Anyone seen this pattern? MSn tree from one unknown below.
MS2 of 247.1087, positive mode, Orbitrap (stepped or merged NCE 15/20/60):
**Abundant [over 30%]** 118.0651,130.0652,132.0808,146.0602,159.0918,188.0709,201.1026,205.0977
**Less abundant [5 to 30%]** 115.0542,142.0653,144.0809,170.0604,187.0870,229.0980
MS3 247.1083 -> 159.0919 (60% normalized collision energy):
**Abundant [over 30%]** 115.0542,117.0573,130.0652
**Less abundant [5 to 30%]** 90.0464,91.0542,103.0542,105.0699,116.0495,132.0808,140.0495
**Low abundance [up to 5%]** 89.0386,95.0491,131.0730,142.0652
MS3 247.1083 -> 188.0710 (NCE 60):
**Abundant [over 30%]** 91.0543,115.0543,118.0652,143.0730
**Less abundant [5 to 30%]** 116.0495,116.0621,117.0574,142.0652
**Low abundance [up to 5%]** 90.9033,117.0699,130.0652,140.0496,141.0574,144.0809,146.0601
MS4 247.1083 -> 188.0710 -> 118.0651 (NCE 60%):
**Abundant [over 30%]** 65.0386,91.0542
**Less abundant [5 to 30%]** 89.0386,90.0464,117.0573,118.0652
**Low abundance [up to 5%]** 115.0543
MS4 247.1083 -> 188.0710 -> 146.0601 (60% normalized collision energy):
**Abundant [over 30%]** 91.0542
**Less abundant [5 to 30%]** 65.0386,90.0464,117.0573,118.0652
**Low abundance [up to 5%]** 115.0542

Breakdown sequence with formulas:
C13H15N2O3+ -(C3H4O3)-> C10H11N2+
C13H15N2O3+ -(C2H5NO)-> C11H10NO2+ -(C3H2O2)-> C8H8N+
C13H15N2O3+ -(C2H5NO)-> C11H10NO2+ -(C2H2O)-> C9H8NO+
Adduct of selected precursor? [M+H]+. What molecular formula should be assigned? C13H14N2O3. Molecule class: Carboxylic acids and derivatives / Amino acids, peptides, and analogues. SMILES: CC(=O)NC(Cc1c[nH]c2ccccc12)C(=O)O. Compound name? N-Acetyl-L-tryptophan.
